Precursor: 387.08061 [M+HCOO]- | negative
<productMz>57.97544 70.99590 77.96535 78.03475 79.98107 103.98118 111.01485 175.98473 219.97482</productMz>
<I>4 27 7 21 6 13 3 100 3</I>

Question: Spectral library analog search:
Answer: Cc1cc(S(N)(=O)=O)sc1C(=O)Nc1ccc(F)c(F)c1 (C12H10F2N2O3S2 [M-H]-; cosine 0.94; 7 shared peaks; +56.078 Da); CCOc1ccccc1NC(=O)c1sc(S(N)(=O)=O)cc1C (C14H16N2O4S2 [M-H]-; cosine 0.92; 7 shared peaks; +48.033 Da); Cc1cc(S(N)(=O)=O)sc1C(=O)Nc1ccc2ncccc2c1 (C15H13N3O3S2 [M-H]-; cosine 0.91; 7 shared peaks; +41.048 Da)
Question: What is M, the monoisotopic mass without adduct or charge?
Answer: 342.0820
Question: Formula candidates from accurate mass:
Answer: C19H16FO3P (+0.9 ppm), C13H18N4O3S2 (+1.1 ppm), C8H19ClN8OS2 (+3.6 ppm); 52 CHNOPSFCl formulas within 5 ppm
Question: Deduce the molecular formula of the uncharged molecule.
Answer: C13H18N4O3S2
Question: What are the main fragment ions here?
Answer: 175.98473 C5H6NO2S2-, 79.98107 H2NO2S-, 78.03475 C5H4N-, 77.96535 NO2S-
Question: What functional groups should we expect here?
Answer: amide, sulfonamide, thiophene, imidazole
Question: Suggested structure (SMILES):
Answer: O=S(N)(=O)c1cc(C)c(C(=O)NCCCn2ccnc2C)s1
Question: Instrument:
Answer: Orbitrap ID-X
Question: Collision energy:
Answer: 60% (normalized)
